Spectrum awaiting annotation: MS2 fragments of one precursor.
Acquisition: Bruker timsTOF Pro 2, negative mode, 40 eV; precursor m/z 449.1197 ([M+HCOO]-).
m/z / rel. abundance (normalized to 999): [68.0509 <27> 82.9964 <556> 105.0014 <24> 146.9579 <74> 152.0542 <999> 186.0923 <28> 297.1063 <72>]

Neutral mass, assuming [M+HCOO]-: 449.1197 - 44.9982 = 404.1215 Da.
188 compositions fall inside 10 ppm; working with C20H24N2O3S2 (-3.3 ppm; RDBE 10).
Product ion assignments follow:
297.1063 C17H17N2OS-, loss of C4H8O4S
152.0542 C8H10NS-, loss of C13H15NO5S
146.9579 C4H3O2S2-, loss of C17H22N2O3
82.9964 C4H3S-, loss of C17H22N2O5S
Matched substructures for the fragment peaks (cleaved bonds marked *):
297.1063 *c1sccc1C(*)NC(=O)NCC1(c2ccccc2C)CC1
146.9579 *c1ccsc1S(*)(=O)=O
82.9964 *c1ccsc1*
With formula C20H24N2O3S2, the structure that explains the spectrum is Cc1ccccc1C1(CNC(=O)NC2CC(C)S(=O)(=O)c3sccc32)CC1.
